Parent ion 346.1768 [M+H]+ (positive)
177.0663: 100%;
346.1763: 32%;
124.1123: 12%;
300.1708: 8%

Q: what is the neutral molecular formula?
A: C18H23N3O4
Q: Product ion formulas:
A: 300.1708 C17H22N3O2+, 177.0663 C9H9N2O2+, 124.1123 C8H14N+
Q: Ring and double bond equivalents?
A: 9
Q: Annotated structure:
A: NC(=O)NCc1ccc(C(=O)N2C(C(=O)O)CC3CCCCC32)cc1
Q: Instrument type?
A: Bruker timsTOF Pro 2
Q: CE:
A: 20 eV
Q: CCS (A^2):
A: 176.6
